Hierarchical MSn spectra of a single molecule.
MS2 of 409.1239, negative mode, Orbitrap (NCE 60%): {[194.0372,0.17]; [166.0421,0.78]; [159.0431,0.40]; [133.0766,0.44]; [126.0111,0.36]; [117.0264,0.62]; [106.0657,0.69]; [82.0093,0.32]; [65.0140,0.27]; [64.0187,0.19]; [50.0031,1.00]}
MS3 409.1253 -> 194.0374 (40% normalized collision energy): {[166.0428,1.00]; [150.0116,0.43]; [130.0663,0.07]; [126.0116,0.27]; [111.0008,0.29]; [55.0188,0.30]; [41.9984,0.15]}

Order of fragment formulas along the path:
C19H20ClF2N4O2- -(C11H15ClFN)-> C8H5FN3O2-
1. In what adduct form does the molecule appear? [M-H]-
2. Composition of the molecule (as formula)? C19H21ClF2N4O2
3. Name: N-[1-(4-chlorophenyl)-2-oxopyrrolidin-3-yl]-5-(difluoromethyl)-1-(2-methylpropyl)-1H-pyrazole-4-carboxamide
4. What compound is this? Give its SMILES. CC(C)Cn1ncc(C(=O)NC2CCN(c3ccc(Cl)cc3)C2=O)c1C(F)F
